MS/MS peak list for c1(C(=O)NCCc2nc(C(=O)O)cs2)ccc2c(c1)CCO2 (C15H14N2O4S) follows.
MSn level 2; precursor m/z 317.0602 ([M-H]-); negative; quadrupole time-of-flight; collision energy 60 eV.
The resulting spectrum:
m=144.045;h=1.00 / m=186.056;h=0.87 / m=119.049;h=0.56 / m=168.044;h=0.20 / m=118.042;h=0.09 / m=65.998;h=0.08 / m=117.034;h=0.07 / m=162.055;h=0.07 / m=116.049;h=0.07 / m=143.049;h=0.05 / m=159.044;h=0.04 / m=86.007;h=0.03 / m=158.060;h=0.02
